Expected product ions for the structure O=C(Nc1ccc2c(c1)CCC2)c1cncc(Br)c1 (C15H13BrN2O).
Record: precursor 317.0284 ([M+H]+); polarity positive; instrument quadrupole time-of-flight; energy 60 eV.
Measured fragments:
strong (>30%) at m/z 78.0343; 79.0422.
medium (5-30%) at m/z 91.0547; 115.0551; 117.0713; 132.0817; 155.9449; 156.9515; 157.9604; 210.0922.
weak (<5%) at m/z 76.0189; 105.0714; 116.0629; 117.0575; 132.0442; 181.0772; 192.0795.
Ion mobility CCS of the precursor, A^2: 168.3
